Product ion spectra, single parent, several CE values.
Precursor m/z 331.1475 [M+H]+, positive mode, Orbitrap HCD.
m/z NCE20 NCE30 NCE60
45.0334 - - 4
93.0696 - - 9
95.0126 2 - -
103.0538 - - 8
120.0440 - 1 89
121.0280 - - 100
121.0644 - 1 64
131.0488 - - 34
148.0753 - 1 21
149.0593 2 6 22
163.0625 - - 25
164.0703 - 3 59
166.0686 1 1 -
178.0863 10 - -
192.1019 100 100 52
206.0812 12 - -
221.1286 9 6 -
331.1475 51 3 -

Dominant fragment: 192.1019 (C11H14NO2+) at low energy, 121.0280 (C7H5O2+) at high energy.
{"fragments": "192.1019 C11H14NO2+, 164.0703 C9H10NO2+, 163.0625 C9H9NO2+, 149.0593 C9H9O2+, 148.0753 C9H10NO+, 131.0488 C9H7O+, 121.0644 C8H9O+, 121.0280 C7H5O2+", "formula": "C18H22N2O2S", "smiles": "CCOc1ccccc1C(=O)NCCN1CCc2sccc2C1"}
